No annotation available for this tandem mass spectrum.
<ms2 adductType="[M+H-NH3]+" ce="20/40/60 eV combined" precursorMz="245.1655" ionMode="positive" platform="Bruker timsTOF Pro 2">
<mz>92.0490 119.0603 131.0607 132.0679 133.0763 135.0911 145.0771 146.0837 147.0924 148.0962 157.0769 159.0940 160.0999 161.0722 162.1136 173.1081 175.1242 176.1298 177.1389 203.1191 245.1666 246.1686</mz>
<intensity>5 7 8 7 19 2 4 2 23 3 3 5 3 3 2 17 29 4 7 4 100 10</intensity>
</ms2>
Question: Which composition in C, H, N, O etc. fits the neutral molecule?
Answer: C15H23N3O
Question: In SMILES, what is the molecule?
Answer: CC1CN(C)c2ccccc2N(C(=O)CCCN)C1
